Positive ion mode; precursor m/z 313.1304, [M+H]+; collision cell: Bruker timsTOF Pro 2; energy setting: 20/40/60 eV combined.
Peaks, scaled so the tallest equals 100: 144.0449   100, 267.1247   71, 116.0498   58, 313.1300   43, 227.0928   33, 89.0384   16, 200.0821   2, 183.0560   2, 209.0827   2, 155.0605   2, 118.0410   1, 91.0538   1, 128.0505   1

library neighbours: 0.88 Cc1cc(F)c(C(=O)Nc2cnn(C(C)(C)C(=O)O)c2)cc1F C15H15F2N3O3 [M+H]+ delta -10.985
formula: C16H16N4O3
precursor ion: C16H17N4O3+
fragments: 267.1247 C15H15N4O+; 227.0928 C12H11N4O+; 144.0449 C9H6NO+; 116.0498 C8H6N+; 89.0384 C7H5+
smiles: CC(C)(C(=O)O)n1cc(NC(=O)c2cccc(CC#N)c2)cn1
